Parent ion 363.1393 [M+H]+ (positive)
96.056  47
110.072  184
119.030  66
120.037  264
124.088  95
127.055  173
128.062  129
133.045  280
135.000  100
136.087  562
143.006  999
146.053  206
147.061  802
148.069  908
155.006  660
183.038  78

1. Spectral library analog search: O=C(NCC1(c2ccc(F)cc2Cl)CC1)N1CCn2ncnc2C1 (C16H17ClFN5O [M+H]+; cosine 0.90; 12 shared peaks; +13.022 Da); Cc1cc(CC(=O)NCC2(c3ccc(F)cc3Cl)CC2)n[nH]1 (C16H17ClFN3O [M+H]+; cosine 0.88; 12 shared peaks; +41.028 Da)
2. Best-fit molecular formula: C18H20ClFN4O
3. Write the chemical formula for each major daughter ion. 155.006 C8H5ClF+, 148.069 C10H9F+, 147.061 C10H8F+, 143.006 C7H5ClF+, 136.087 C7H10N3+
4. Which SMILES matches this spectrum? Cc1nnc2n1CC(C(=O)NCC1(c3ccc(F)cc3Cl)CC1)CC2
5. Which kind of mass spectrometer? Bruker timsTOF Pro 2
6. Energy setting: 60 eV
